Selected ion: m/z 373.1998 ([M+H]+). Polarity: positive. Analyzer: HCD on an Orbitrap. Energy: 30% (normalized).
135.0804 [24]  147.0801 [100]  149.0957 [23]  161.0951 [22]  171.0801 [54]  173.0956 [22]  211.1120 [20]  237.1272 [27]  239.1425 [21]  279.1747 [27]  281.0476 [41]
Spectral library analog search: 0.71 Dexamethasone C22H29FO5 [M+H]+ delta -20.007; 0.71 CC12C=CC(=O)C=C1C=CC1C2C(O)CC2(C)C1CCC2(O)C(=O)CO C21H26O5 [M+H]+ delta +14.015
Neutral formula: C22H28O5
What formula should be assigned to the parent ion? C22H29O5+
Annotated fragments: 279.1747 C20H23O+; 171.0801 C12H11O+; 147.0801 C10H11O+
Structural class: Steroids and steroid derivatives / Hydroxysteroids
Annotated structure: C12CCC3=CC(=O)C=CC3(C)C1C(=O)CC1(C)C2CC(C)C1(O)C(=O)CO
Exam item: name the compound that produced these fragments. meprednisone
